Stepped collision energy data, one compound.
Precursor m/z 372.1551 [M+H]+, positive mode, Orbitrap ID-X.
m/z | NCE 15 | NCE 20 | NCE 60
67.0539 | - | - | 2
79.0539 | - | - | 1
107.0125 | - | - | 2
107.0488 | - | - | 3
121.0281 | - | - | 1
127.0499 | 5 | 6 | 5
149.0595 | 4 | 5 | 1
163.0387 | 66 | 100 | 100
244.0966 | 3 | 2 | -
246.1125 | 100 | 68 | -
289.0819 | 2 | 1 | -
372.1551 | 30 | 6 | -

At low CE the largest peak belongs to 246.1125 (C14H16NO3+); by high CE, 163.0387 (C9H7O3+) is largest.
{"fragments": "246.1125 C14H16NO3+; 163.0387 C9H7O3+", "formula": "C19H21N3O5", "smiles": "O(C)c1cnc(OC2CCN(C(=O)c3cccc4c3OCCO4)CC2)nc1"}
